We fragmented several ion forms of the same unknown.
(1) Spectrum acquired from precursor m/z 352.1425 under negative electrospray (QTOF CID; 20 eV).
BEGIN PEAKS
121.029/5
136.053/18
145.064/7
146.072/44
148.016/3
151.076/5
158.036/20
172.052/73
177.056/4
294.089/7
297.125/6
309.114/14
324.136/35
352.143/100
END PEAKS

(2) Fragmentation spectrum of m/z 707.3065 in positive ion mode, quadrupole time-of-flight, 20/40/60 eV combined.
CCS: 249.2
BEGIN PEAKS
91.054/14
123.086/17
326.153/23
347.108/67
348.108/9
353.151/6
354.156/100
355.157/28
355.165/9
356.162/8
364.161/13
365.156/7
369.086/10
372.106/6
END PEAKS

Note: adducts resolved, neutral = 353.1498 from 352.1425 as [M-H]-, 353.1496 from 707.3065 as [2M+H]+.
{"formula": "C18H19N5O3", "fragments": "from the [2M+H]+ precursor, 354.156 C18H20N5O3+; 91.054 C7H7+", "smiles": "COc1ccc(OC)c(CC(=O)Nc2ccc(C)c(-n3cnnn3)c2)c1"}
